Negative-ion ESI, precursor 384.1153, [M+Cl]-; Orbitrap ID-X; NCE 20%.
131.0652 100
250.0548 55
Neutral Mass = 349.1460
Formula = C17H23N3O3S
Rdbe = 8
Smiles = CCN=C1SC(C(=O)Nc2cccc(OCC)c2)CC(=O)N1CC
Name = N-(3-ethoxyphenyl)-3-ethyl-2-(ethylimino)-4-oxo-1,3-thiazinane-6-carboxamide
